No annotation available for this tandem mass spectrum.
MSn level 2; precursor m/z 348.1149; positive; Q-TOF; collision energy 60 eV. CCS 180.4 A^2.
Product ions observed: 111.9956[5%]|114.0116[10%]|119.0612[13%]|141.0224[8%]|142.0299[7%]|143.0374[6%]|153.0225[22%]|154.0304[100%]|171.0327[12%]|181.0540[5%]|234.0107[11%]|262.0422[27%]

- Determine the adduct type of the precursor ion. [M+H]+
- Molecular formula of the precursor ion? C14H23ClN3O3S+
- Which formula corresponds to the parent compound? C14H22ClN3O3S
- Identify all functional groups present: aniline nitrogen, sulfonamide, pyridine, aryl chloride
- 2D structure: CCNc1ncc(S(=O)(=O)N(C)CC2CCCOC2)cc1Cl
- Assigned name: 5-chloro-6-(ethylamino)-N-methyl-N-[(oxan-3-yl)methyl]pyridine-3-sulfonamide
